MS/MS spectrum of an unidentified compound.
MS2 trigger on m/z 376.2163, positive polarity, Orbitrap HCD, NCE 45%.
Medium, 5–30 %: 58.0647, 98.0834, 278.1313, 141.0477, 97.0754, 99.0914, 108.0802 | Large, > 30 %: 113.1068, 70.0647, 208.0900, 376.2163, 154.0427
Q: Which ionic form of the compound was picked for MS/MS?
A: [M+H]+
Q: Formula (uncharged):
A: C19H29N5OS
Q: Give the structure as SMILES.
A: C1CN(C)CCN1CC#CCOC1CCN(c2nc(C3CC3)ns2)CC1
